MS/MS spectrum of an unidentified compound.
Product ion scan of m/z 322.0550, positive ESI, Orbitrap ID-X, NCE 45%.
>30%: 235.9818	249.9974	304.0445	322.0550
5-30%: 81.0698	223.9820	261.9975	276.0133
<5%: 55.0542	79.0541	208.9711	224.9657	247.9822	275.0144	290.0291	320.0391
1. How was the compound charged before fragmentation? [M+H]+
2. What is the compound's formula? C14H16BrN3O
3. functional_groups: alcohol, aniline nitrogen, benzene ring, piperidine, pyrimidine, aryl bromide
4. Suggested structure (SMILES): OCC1CCCN(c2ncc3cc(Br)ccc3n2)C1
